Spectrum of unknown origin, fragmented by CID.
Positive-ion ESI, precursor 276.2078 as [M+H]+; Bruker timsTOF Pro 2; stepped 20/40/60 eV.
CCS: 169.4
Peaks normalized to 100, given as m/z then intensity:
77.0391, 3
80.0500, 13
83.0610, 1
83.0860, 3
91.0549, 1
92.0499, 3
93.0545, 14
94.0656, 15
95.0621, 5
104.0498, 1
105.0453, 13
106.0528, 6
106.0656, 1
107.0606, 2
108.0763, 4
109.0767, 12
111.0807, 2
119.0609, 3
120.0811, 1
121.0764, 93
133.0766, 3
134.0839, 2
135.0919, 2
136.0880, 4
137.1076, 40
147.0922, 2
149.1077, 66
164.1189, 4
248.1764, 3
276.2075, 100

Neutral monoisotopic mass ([M+H]+): 276.2078 - 1.0073 = 275.2005 Da
Q: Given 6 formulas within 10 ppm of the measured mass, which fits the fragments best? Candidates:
C13H26FN3O2 -1.4 ppm, 4%
C16H25N3O +2.8 ppm, 87%
C9H22FN9 +8.4 ppm, 24%
On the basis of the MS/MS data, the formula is C16H25N3O (+2.8 ppm; 6 rings and double bonds).
Can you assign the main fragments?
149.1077 C9H13N2+, loss of C7H13NO
137.1076 C8H13N2+, loss of C8H13NO
121.0764 C7H9N2+, loss of C9H17NO
109.0767 C6H9N2+, loss of C10H17NO
105.0453 C6H5N2+, loss of C10H21NO
94.0656 C6H8N+, loss of C10H18N2O
80.0500 C5H6N+, loss of C11H20N2O
Structure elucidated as C=C(C)CC(C)C(=O)NCc1c(C2CCC2)cnn1C; its formula is C16H25N3O.
